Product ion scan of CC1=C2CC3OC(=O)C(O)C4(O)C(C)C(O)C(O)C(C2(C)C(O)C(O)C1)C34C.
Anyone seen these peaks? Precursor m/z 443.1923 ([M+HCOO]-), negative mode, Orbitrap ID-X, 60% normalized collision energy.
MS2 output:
44.9978: 100.0 (CHO2-)
58.0057: 6.6 (C2H2O2-)
59.0135: 10.8 (C2H3O2-)
71.0135: 8.0 (C3H3O2-)
73.0292: 35.7 (C3H5O2-)
75.0084: 35.6 (C2H3O3-)
259.1692: 5.7 (C17H23O2-)
290.1509: 8.6 (C17H22O4-)
